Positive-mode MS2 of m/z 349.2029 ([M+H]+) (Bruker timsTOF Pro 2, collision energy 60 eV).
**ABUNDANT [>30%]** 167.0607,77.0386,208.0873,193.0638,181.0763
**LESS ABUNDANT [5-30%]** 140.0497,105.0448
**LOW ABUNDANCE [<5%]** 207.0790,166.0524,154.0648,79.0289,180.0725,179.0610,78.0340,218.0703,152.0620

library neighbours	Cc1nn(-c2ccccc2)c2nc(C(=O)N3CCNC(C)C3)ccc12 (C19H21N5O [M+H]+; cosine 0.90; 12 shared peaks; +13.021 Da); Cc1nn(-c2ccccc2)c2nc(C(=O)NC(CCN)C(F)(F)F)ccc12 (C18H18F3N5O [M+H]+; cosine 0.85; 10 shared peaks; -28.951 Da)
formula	C21H24N4O
fragments	208.0873 C13H10N3+; 77.0386 C6H5+
diagnostic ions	77.0386 = phenyl
groups	amide, benzene ring, pyridine, piperidine, pyrazole
smiles	Cc1nn(-c2ccccc2)c2nc(C(=O)N3C(C)CCCC3C)ccc12
